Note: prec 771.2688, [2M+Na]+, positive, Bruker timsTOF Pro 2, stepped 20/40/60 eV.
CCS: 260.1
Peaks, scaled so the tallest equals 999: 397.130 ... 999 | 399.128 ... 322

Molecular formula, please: C20H23ClN2O3
